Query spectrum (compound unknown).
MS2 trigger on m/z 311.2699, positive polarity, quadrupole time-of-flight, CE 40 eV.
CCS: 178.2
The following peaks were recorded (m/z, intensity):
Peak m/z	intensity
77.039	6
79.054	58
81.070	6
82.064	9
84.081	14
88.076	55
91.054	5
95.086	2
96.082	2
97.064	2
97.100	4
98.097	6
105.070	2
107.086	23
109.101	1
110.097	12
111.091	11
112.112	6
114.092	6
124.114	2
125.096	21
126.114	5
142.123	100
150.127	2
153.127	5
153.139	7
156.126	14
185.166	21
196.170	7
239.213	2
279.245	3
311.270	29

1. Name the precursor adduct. [M+H]+
2. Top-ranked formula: C18H34N2O2
3. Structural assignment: CCOC1CC(NC2CCN(CCOC)CC2)C12CCCC2
